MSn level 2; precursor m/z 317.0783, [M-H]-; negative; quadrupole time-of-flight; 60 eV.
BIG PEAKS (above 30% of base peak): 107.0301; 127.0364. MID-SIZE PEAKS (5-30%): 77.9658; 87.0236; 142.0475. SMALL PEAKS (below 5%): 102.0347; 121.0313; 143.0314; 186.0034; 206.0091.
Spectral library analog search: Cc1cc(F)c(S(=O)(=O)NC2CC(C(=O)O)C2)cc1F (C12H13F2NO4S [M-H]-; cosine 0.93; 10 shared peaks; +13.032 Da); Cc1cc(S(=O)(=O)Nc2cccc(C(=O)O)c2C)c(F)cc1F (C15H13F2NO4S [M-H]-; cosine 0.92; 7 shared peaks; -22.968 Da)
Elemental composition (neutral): C13H16F2N2O3S
Annotate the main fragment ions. 127.0364 C7H5F2-; 107.0301 C7H4F-; 77.9658 NO2S-
Resolved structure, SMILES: Cc1cc(F)c(S(=O)(=O)NC2CCCCNC2=O)cc1F
